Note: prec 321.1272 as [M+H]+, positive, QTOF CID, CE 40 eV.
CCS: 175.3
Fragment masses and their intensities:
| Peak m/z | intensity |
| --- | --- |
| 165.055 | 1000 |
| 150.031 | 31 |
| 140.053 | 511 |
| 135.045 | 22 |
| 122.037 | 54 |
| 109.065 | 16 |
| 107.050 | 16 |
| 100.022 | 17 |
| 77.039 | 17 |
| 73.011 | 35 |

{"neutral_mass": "320.1195", "precursor_ion": "C16H21N2O3S+", "fragments": "165.055 C9H9O3+; 150.031 C8H6O3+; 140.053 C7H10NS+; 122.037 C7H6O2+", "diagnostic_ions": "135.045 = methylenedioxybenzyl or methoxybenzoyl", "formula": "C16H20N2O3S", "rdbe": "8", "groups": "amide; methoxy; benzene ring; thiazole", "smiles": "COc1ccc(C(=O)NC(C)(C)c2ncc(C)s2)c(OC)c1"}
